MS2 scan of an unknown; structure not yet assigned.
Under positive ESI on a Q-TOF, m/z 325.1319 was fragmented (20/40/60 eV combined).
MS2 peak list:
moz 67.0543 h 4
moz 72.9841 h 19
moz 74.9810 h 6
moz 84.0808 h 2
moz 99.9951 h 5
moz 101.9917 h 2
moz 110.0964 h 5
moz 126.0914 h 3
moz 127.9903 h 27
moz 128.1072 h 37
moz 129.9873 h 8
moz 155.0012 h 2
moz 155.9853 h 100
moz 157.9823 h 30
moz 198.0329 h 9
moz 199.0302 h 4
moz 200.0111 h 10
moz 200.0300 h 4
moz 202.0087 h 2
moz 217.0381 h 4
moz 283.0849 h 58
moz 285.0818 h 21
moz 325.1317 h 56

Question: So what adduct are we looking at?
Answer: [M+H]+
Question: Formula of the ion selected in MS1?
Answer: C16H22ClN2O3+
Question: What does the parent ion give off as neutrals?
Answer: C3H6 (propene) to 283.0849
Question: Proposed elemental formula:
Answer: C16H21ClN2O3
Question: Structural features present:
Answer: amide; pyridine; morpholine; aryl chloride
Question: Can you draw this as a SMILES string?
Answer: CC(C)Oc1ncc(C(=O)N2CCOC3CCCC32)cc1Cl
